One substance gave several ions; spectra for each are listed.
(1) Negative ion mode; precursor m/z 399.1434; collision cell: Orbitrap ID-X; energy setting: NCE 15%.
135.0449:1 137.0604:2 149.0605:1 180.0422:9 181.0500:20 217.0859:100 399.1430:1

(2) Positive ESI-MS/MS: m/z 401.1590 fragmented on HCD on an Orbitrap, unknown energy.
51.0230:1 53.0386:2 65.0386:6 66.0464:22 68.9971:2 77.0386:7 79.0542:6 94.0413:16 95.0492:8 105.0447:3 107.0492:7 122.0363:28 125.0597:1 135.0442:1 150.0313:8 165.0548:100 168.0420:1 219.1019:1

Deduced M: 400.1507 from 399.1434 as [M-H]-; 400.1517 from 401.1590 as [M+H]+.
Formula	C22H24O7
Fragments	from the [M-H]- precursor, 217.0859 C13H13O3-, 181.0500 C9H9O4-, 180.0422 C9H8O4-
Smiles	CC=CC1=CC2=C(CO1)C(=O)C(C)(OC(=O)c1c(C)cc(O)cc1OC)C(O)C2
Name	Kasanosin C
